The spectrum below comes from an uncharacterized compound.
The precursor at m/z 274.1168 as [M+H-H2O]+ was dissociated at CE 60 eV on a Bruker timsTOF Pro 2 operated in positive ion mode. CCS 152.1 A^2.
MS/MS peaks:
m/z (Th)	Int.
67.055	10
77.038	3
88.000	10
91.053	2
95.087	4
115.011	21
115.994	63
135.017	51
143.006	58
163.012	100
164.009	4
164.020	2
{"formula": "C12H16F3N3O2", "smiles": "OC1CCCCC1CNC(=O)c1nc[nH]c1C(F)(F)F"}
